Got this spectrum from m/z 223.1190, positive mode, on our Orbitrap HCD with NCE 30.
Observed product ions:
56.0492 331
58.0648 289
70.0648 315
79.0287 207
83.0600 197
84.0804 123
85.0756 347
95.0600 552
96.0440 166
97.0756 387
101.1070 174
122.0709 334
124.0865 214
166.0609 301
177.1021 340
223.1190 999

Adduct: [M+H]+
Precursor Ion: C10H15N4O2+
Fragments: 166.0609 C7H8N3O2+; 124.0865 C6H10N3+; 122.0709 C6H8N3+; 97.0756 C5H9N2+; 85.0756 C4H9N2+; 70.0648 C4H8N+; 58.0648 C3H8N+; 56.0492 C3H6N+
Formula: C10H14N4O2
Smiles: CN1CCN(c2ccc(C(=O)O)nn2)CC1
